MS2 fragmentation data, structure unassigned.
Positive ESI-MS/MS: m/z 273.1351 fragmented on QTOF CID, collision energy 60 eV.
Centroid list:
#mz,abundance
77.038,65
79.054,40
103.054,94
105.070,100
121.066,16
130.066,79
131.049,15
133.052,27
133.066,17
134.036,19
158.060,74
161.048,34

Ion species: [M+H]+
So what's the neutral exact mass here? 272.1273
Precursor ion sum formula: C14H17N4O2+
Fragment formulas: 130.066 C9H8N+, 105.070 C8H9+, 103.054 C8H7+
Give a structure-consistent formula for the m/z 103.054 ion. C8H7+
Interpret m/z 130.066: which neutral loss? C5H9N3O2
Signature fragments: 77.038 = phenyl
Based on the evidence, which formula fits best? C14H16N4O2
Determine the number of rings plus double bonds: 9
Which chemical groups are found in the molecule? amide; phenol; benzene ring
Inferred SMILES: O=C(CCn1ccnn1)N1CCc2ccc(O)cc2C1
Name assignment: 1-(7-hydroxy-1,2,3,4-tetrahydroisoquinolin-2-yl)-3-(1H-1,2,3-triazol-1-yl)propan-1-one
